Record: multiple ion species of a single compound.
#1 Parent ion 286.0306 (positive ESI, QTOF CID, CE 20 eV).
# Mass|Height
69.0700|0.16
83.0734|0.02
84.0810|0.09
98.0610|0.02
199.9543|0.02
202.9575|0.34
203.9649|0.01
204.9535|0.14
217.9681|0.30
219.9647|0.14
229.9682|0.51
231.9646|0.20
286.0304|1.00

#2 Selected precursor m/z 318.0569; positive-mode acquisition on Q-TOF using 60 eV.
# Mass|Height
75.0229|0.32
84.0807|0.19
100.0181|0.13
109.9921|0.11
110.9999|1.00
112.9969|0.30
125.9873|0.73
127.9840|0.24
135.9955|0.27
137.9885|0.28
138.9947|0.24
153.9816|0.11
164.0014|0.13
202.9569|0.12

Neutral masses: 317.0495 from 286.0306 as [M+H-CH3OH]+; 317.0496 from 318.0569 as [M+H]+.
So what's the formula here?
C13H16ClNO4S
Assign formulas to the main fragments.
from the [M+H-CH3OH]+ precursor, 229.9682 C8H5ClNO3S+, 217.9681 C7H5ClNO3S+, 202.9575 C7H4ClO3S+, 84.0810 C5H10N+, 69.0700 C5H9+
Structure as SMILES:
COC(=O)c1ccc(Cl)cc1S(=O)(=O)N1CCCCC1
Can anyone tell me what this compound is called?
methyl 4-chloro-2-(piperidine-1-sulfonyl)benzoate
